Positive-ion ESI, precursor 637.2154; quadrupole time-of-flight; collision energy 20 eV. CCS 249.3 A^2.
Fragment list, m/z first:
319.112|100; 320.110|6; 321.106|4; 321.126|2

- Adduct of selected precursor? [2M+H]+
- Neutral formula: C16H18N2O3S
